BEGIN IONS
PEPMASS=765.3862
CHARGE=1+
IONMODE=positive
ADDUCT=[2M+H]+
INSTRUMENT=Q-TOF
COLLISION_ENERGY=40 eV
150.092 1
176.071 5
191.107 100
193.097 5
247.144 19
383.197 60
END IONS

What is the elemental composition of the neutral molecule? C22H26N2O4
What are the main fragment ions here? 383.197 C22H27N2O4+; 247.144 C14H19N2O2+; 191.107 C12H15O2+
Suggested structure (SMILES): c12ccc(O)cc1CN(C(=O)NC(c1ccc3c(c1)OCCO3)C(C)C)CC2
